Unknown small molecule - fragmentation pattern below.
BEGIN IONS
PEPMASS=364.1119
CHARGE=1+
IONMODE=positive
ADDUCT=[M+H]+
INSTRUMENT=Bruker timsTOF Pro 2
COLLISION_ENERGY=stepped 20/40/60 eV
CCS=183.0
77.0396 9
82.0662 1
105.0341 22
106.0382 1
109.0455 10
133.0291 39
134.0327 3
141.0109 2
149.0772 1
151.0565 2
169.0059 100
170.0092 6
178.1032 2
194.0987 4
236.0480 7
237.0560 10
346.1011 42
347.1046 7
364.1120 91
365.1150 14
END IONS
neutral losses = H2O (water) to 346.1011
formula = C19H19ClFNO3
groups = carboxylic acid, alcohol, tertiary amine, benzene ring, pyrrolidine, aryl fluoride, aryl chloride
smiles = O=C(O)c1cccc(CN2CCC(O)(Cc3ccc(F)cc3)C2)c1Cl
